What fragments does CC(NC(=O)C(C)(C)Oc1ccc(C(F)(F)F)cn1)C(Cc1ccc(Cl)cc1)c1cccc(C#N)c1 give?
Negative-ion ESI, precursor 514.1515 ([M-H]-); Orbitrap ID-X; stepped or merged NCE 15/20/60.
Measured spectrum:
INTENSE (>30%) at m/z 162.0171.
MODERATE (5-30%) at m/z 102.0346	240.0582	351.1255	428.1135	514.1498.
FAINT (<5%) at m/z 142.0108.
